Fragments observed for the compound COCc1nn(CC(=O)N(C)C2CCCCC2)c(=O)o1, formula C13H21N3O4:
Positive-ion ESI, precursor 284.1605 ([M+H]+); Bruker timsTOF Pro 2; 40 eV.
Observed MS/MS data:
> picco 83.086 int. 100
> picco 170.056 int. 63
> picco 85.040 int. 51
> picco 126.066 int. 45
> picco 99.056 int. 42
> picco 113.035 int. 36
> picco 72.045 int. 22
> picco 69.045 int. 12
> picco 143.046 int. 9
> picco 140.107 int. 5
> picco 98.071 int. 5
> picco 112.113 int. 3
